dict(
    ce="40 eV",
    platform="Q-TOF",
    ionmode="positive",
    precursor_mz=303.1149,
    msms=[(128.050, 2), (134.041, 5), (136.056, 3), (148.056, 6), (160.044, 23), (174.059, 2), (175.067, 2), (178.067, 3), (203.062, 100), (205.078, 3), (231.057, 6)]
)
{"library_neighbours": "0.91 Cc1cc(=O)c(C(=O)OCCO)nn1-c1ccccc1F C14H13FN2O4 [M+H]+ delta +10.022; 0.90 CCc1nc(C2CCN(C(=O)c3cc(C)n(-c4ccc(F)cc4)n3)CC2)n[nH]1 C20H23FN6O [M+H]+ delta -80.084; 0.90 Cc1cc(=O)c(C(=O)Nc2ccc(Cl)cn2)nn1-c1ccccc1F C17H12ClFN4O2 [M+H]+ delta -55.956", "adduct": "[M+H]+", "candidate_formulas": "C16H15FN2O3 (+3.2 ppm), C9H18N8S2 (-6.5 ppm), C11H21F3N2S2 (-7.3 ppm); 51 CHNOPSFCl formulas within 10 ppm", "formula": "C16H15FN2O3", "fragments": "231.057 C12H8FN2O2+, 205.078 C11H10FN2O+, 203.062 C11H8FN2O+, 160.044 C9H5FN2+", "rdbe": "10", "smiles": "Cc1cc(=O)c(C(=O)OCC2CC2)nn1-c1ccccc1F"}
